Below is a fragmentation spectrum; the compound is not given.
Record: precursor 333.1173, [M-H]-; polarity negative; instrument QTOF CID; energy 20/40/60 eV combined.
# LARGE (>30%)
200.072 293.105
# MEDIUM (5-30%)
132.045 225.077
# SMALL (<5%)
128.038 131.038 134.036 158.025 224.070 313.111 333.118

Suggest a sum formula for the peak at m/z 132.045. C8H6NO-. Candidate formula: C16H16F2N4O2. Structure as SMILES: Cc1[nH]nc(C(F)F)c1NC(=O)c1cccc(NC(=O)C2CC2)c1.
